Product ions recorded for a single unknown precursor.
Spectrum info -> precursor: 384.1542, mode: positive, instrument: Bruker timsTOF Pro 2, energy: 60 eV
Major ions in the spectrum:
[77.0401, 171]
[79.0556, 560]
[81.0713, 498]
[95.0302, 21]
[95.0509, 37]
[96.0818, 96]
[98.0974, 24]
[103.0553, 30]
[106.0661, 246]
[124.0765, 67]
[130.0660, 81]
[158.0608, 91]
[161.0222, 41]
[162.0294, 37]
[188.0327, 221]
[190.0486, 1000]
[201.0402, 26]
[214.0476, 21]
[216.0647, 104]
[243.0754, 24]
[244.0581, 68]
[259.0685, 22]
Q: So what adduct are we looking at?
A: [M+H]+
Q: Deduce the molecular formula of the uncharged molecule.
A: C18H20F3N3O3
Q: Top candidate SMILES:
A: O=C(NC1CCN(c2cccc(OC(F)(F)F)c2)C1=O)N1CCC2CC2C1
